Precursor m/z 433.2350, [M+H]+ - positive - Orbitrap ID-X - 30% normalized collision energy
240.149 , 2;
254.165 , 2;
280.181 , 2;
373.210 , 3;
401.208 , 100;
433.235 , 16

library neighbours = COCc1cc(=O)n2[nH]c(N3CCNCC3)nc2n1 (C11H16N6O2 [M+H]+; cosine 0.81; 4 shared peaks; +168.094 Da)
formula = C24H28N6O2
fragments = 401.208 C23H25N6O+
neutral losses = CH4O (methanol) to 401.208
smiles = COC(=O)c1cnc(N2CCN(c3nnc(Cc4ccccc4)c(C)c3C)CC2C)cn1
